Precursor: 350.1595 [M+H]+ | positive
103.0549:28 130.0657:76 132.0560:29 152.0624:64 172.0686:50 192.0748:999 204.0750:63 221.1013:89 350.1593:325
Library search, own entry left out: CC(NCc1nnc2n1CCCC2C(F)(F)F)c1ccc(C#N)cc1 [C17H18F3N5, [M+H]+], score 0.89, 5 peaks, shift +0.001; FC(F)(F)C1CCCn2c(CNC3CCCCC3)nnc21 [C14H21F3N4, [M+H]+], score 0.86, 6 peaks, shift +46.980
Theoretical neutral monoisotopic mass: 349.1514
Neutral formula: C17H18F3N5
State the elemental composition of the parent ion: C17H19F3N5+
SMILES: c1(CNC(C)c2ccc(C#N)cc2)nnc2n1CC(C(F)(F)F)CC2
Instrument: Bruker timsTOF Pro 2
CE: 20/40/60 eV combined
CCS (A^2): 174.8
